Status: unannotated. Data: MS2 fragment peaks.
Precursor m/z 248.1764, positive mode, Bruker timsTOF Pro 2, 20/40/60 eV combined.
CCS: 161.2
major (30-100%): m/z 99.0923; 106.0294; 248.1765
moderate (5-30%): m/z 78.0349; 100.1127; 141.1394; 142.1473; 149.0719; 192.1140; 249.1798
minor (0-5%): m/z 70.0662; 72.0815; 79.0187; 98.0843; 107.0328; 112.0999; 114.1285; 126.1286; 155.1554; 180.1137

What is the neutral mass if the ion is [M+H]+? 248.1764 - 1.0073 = 247.1691 Da.
At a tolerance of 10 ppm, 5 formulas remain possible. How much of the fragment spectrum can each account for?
C11H22FN3O2 -1.9 ppm, 47%
C14H21N3O +2.7 ppm, 81%
C7H18FN9 +8.9 ppm, 34%
Top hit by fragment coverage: C14H21N3O [+2.7 ppm, RDBE 6]
The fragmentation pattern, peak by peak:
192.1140 C10H14N3O+, loss of C4H8
149.0719 C8H9N2O+, loss of C6H13N
142.1473 C8H18N2+, loss of C6H4NO
141.1394 C8H17N2+, loss of C6H5NO
106.0294 C6H4NO+, loss of C8H18N2
100.1127 C6H14N+, loss of C8H8N2O
99.0923 C5H11N2+, loss of C9H11NO
98.0843 C5H10N2+, loss of C9H12NO
78.0349 C5H4N+, loss of C9H18N2O
Likely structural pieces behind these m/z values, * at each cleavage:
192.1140 *CN(C)CCN(*)Cc1ccc(C#N)o1
149.0719 *CCN(*)Cc1ccc(C#N)o1
142.1473 *N1CCN(C)CC1C(C)C
141.1394 *N1CCN(C)CC1C(C)C
Spectrum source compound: CC(C)C1CN(C)CCN1Cc1ccc(C#N)o1, C14H21N3O.
